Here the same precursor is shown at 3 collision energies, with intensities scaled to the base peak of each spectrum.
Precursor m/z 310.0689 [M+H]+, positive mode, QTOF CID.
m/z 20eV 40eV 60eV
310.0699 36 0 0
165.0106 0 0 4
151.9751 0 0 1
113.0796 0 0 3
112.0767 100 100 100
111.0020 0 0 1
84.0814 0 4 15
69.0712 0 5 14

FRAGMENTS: 112.0767 C6H10NO+; 84.0814 C5H10N+; 69.0712 C5H9+
FORMULA: C13H15N3O2S2
SMILES: Cn1c(SCCC2CCNC2=O)nc2ccsc2c1=O
